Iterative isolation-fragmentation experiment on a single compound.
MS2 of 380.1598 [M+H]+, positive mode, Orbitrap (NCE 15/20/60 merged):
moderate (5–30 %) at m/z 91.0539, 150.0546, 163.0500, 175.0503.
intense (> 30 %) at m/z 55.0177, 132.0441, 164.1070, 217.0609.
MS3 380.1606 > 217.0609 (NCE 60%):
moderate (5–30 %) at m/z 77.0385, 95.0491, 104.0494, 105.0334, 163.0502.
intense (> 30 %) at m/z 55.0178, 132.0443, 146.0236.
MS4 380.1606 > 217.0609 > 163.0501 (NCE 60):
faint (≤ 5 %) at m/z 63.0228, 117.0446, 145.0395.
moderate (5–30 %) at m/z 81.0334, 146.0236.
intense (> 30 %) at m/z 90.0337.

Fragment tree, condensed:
C21H22N3O4+ -(C10H13NO)-> C11H9N2O3+ -(C3H2O)-> C8H7N2O2+
1. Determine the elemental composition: C21H21N3O4
2. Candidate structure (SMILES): COc1cccc(C2(NC(=O)CCn3c(=O)[nH]c(=O)c4ccccc43)CC2)c1
